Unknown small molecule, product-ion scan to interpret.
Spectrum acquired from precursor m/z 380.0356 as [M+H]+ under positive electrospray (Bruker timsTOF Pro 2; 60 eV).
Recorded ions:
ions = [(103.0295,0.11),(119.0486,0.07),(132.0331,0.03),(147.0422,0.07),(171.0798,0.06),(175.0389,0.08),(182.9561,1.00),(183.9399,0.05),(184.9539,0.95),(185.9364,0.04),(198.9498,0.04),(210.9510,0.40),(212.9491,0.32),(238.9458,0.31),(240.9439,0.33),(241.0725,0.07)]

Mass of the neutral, [M+H]+ basis: 380.0356 - 1.0073 = 379.0283 Da
Allowing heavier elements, C14H14BrN5O3 fits at +0.8 ppm (RDBE 10).
Main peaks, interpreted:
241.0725 C12H9N4O2+, loss of C2H6BrNO
210.9510 C7H4BrN2O+, loss of C7H11N3O2
182.9561 C6H4BrN2+, loss of C8H11N3O3
103.0295 C6H3N2+, loss of C8H12BrN3O3
Name: N-{2-[5-(6-bromo-2-oxo-2,3-dihydro-1H-1,3-benzodiazol-4-yl)-1,2,4-oxadiazol-3-yl]propan-2-yl}acetamide; Formula: C14H14BrN5O3; SMILES: O=C(C)NC(C)(C)c1noc(-c2cc(Br)cc3[nH]c(=O)[nH]c23)n1
